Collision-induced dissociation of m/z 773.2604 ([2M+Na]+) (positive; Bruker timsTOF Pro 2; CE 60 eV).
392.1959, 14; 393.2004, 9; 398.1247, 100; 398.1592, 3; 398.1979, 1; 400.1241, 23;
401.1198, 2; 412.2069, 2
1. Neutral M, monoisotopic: 375.1350
2. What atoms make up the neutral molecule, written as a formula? C19H22ClN3O3
